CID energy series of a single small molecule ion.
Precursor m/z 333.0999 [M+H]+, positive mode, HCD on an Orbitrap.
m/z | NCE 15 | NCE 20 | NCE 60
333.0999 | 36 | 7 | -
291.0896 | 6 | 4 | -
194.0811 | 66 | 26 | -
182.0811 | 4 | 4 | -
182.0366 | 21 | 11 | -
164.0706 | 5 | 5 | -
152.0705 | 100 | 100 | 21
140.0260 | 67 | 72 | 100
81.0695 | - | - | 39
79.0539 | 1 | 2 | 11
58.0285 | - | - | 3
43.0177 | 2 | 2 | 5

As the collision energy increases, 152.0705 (C8H10NO2+) gives way to 140.0260 (C7H7ClN+) as the dominant ion.
{"fragments": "182.0366 C9H9ClNO+; 152.0705 C8H10NO2+; 140.0260 C7H7ClN+; 81.0695 C6H9+; 79.0539 C6H7+", "formula": "C17H17ClN2O3", "name": "N-(3-Chloro-phenyl)-N-(1,3-dioxo-1,3,3a,4,7,7a-hexahydro-isoindol-2-ylmethyl)-acetamide", "smiles": "CC(=O)N(CN1C(=O)C2CC=CCC2C1=O)c1cccc(Cl)c1"}
